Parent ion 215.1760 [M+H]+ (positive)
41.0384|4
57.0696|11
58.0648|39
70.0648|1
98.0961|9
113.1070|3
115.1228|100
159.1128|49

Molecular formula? C11H22N2O2
Losses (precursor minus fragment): C4H8 (butene) to 159.1128, C5H8O2 (a Boc group, as isobutene + CO2) to 115.1228
Proposed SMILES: CC1CN(C(=O)OC(C)(C)C)C(C)CN1
Which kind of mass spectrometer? Orbitrap ID-X
CE: NCE 15/20/60 merged
